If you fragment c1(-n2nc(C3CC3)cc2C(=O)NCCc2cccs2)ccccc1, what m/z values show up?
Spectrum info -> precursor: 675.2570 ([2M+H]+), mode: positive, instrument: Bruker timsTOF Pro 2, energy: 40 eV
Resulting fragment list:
dominant	338.1333 [C19H20N3OS+] 228.1146 [C13H14N3O+] 211.0869 [C13H11N2O+]
intermediate	240.1133 [C14H14N3O+]
minor	111.0278 [C6H7S+]
